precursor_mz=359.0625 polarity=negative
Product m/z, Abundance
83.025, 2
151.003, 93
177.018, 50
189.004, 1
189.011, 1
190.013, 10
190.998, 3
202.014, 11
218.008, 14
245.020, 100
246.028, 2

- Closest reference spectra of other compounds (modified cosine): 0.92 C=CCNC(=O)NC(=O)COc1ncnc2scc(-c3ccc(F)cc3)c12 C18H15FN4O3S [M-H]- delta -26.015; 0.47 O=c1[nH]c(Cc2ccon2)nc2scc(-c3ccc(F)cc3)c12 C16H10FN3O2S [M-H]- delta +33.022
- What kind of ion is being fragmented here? [M-H]-
- Formula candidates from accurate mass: C16H13FN4O3S (+1.5 ppm), C14H13ClN8S (+7.0 ppm), C11H17ClF3N4O2P (-8.9 ppm); 139 CHNOPSFCl formulas within 10 ppm
- Give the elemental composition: C16H13FN4O3S
- The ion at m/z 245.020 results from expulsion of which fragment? C4H6N2O2
- Index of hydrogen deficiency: 12
- Which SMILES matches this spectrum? CNC(=O)NC(=O)COc1ncnc2scc(-c3ccc(F)cc3)c12
- MS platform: Bruker timsTOF Pro 2
- Energy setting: 60 eV
- CCS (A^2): 187.9
